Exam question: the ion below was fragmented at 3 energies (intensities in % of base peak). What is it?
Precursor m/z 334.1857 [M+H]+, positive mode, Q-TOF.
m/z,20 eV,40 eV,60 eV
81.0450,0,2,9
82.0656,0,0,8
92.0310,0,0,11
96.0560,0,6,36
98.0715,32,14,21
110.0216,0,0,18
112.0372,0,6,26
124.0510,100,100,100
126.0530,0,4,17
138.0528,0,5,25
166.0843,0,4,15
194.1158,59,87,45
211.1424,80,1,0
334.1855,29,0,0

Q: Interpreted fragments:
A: 211.1424 C9H18F3N2+; 194.1158 C9H15F3N+; 166.0843 C7H11F3N+; 138.0528 C5H7F3N+; 126.0530 C4H7F3N+; 124.0510 C5H6N3O+; 112.0372 C3H5F3N+; 110.0216 C3H3F3N+
Q: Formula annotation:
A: C14H22F3N5O
Q: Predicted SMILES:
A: Cn1ccc(NC(=O)NCCC2CCN(CC(F)(F)F)CC2)n1
